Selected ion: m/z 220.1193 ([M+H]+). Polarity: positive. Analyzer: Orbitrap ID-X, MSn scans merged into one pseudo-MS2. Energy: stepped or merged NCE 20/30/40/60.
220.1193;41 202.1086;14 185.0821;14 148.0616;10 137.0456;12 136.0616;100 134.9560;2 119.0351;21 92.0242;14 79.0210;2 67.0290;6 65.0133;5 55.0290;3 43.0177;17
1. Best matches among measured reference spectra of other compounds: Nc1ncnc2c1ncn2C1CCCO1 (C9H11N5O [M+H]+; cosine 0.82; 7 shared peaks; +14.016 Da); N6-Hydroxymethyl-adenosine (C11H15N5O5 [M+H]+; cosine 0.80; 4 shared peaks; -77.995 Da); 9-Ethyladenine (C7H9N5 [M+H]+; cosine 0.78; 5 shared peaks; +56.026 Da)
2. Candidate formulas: C10H13N5O (+0.1 ppm), C10H21NS2 (+2.2 ppm)
3. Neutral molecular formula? C10H13N5O
4. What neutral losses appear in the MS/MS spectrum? H2O (water) to 202.1086
5. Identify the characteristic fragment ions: 136.0616 = protonated adenine
6. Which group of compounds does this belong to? Organoheterocyclic compounds > Imidazopyrimidines
7. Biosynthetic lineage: Alkaloids; Pseudoalkaloids
8. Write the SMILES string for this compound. CC(=CCNc1ncnc2nc[nH]c12)CO
9. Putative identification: trans-Zeatin
10. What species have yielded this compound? Zea mays, Solanum lycopersicum, Arabidopsis thaliana and 11 more
